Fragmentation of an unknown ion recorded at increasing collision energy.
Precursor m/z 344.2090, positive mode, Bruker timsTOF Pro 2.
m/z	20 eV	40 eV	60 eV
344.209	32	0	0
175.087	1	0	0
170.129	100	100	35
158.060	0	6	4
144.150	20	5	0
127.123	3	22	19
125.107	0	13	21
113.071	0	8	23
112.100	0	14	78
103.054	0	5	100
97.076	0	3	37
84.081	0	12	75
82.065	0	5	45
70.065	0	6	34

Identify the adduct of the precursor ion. [M+H]+
Formula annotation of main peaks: 170.129 C8H16N3O+, 144.150 C7H18N3+, 127.123 C7H15N2+, 125.107 C7H13N2+, 113.071 C5H9N2O+, 112.100 C6H12N2+, 97.076 C5H9N2+, 84.081 C5H10N+
Predicted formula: C18H25N5O2
Proposed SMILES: CN1CCN(C)C(CNC(=O)NCc2coc(-c3ccccc3)n2)C1
